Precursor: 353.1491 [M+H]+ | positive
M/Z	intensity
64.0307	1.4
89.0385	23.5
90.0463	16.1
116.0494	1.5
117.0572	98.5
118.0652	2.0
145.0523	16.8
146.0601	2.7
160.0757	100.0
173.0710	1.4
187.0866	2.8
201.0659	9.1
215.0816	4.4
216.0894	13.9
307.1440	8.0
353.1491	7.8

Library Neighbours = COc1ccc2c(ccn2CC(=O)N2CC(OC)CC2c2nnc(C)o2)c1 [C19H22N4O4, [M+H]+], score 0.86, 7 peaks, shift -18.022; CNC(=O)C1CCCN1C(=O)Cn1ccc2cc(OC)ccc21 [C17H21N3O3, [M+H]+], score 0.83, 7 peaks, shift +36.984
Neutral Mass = 352.1423
Formula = C20H20N2O4
Smiles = COc1ccc2c(ccn2CC(=O)NC(Cc2ccccc2)C(=O)O)c1
Instrument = Orbitrap ID-X, MSn scans merged into one pseudo-MS2
Collision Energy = NCE 20/30/40/60 merged
